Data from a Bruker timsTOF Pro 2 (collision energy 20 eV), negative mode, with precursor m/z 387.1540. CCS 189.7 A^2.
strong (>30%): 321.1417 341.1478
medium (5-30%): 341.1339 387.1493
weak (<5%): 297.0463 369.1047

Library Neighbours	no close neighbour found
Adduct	[M+HCOO]-
Formula	C17H21F3N2O2
Groups	amide, benzene ring, piperidine, trifluoromethyl
Smiles	CC(CC(=O)N1CCC(C(N)=O)CC1)c1ccc(C(F)(F)F)cc1
